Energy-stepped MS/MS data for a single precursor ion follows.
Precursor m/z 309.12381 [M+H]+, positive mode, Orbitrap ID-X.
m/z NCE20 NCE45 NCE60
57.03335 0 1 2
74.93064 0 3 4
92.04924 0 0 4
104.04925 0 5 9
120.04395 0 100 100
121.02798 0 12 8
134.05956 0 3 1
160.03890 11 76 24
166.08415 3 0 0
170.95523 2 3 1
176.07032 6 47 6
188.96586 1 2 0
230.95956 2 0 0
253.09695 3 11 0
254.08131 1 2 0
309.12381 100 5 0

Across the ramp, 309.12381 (C18H17N2O3+) is the base peak at the low end and 120.04395 (C7H6NO+) at the high end.
{"formula": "C18H16N2O3", "smiles": "c1(-c2ccc(NC(=O)CC)cc2)nc2c(C)cccc2c(=O)o1"}
